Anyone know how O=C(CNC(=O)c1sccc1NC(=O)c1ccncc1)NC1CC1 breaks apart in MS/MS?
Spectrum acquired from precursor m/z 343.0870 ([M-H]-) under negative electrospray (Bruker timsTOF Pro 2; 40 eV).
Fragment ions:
Ion m/z	Abundance	label
78.0342	25	C5H4N-
123.9864	76	C5H2NOS-
139.0513	30	C6H7N2O2-
161.0358	4
175.0332	100	C9H7N2S-
176.0171	37
185.0177	3	C10H5N2S-
201.0123	38	C10H5N2OS-
203.0279	80	C10H7N2OS-
228.0234	9	C11H6N3OS-
242.0385	8	C12H8N3OS-
